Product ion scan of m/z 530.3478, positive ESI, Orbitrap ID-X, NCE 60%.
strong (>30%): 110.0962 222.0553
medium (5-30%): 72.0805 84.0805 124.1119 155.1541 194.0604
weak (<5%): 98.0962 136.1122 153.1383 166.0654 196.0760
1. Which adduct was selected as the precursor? [M+H]+
2. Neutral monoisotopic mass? 529.3417
3. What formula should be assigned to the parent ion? C32H44N5O2+
4. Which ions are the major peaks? 222.0553 C14H8NO2+, 110.0962 C7H12N+, 84.0805 C5H10N+
5. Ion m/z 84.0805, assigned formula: C5H10N+
6. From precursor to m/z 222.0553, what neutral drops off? C18H36N4
7. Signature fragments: 84.0805 = tetrahydropyridinium (piperidine type)
8. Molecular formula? C32H43N5O2
9. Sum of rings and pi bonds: 14
10. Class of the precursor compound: Benzene and substituted derivatives / Benzoyl derivatives
11. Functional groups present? amide; tertiary amine; aniline nitrogen; benzene ring; piperidine; pyrrolidine
12. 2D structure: O=C(c1ccc(C(=O)N2CCC(N3CCCC3)CC2)c(Nc2ccccc2)c1)N1CCC(N2CCCC2)CC1
